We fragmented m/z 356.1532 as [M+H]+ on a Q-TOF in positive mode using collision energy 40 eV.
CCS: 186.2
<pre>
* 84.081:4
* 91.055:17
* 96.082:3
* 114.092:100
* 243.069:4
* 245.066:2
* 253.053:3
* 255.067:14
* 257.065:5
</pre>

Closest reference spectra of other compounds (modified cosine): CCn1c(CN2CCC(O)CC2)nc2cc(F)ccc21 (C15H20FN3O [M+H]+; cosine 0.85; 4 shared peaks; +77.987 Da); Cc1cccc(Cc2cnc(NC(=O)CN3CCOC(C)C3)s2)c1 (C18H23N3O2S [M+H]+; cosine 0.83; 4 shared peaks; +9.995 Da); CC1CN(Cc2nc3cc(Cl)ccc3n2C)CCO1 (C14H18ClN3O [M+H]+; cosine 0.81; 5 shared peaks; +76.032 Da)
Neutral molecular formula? C20H22ClN3O
Parent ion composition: C20H23ClN3O+
Which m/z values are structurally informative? 91.055 = benzyl/tropylium; 84.081 = tetrahydropyridinium (piperidine type)
Enter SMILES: OC1CCCN(Cc2nc3cc(Cl)ccc3n2Cc2ccccc2)C1
